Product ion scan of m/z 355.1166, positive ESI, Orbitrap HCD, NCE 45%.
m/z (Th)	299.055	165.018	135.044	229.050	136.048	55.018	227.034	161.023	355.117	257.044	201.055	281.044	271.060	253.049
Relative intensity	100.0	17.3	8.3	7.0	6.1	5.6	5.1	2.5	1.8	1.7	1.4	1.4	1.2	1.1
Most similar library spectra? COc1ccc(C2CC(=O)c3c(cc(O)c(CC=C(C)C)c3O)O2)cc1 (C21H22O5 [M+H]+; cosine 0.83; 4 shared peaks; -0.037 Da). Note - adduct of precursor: [M+H]+. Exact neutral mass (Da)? 354.1103. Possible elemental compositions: C14H19N4O5P (0.0 ppm), C12H21F2N4O2PS (+0.7 ppm), C12H22N2O8S (-1.0 ppm), C11H23ClF3N2O3P (+1.8 ppm), C20H18O6 (-2.9 ppm); 50 CHNOPSFCl formulas within 5 ppm. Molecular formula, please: C20H18O6. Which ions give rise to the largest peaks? 299.055 C16H11O6+, 229.050 C13H9O4+, 227.034 C13H7O4+, 135.044 C8H7O2+. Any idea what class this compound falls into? Phenylpropanoids and polyketides / Isoflavonoids. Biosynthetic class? Shikimates and Phenylpropanoids / Isoflavonoids. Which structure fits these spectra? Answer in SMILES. CC(C)=CCc1c(O)cc(O)c2c(=O)c(-c3ccc(O)cc3O)coc12. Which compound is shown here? 2,3-Dehydrokievitone. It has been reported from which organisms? Phaseolus vulgaris, Lupinus luteus, Phaseolus lunatus and others.
